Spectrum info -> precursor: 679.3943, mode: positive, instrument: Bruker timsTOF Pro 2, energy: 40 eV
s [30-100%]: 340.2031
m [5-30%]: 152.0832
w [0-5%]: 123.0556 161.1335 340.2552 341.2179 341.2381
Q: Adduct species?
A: [2M+H]+
Q: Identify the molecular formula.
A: C20H25N3O2
Q: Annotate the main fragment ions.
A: 340.2031 C20H26N3O2+, 152.0832 C7H10N3O+
Q: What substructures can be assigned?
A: amide; benzene ring; pyrimidine
Q: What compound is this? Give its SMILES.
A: CC(C)Cc1ccc(CCC(=O)N2CCc3nc[nH]c(=O)c3C2)cc1
